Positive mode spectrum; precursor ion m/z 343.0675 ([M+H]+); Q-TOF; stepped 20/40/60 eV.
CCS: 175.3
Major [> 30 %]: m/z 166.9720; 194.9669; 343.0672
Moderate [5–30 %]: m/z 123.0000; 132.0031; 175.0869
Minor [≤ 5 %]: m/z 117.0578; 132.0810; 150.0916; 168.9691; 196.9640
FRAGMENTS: 194.9669 C9H4ClOS+, 175.0869 C10H11N2O+, 166.9720 C8H4ClS+, 132.0031 C8H4S+
FORMULA: C18H15ClN2OS
RDBE: 12
GROUPS: amide, benzene ring, pyridine, pyrrolidine, thiophene, aryl chloride
SMILES: O=C(c1sc2ccccc2c1Cl)N1CCC(c2ccccn2)C1
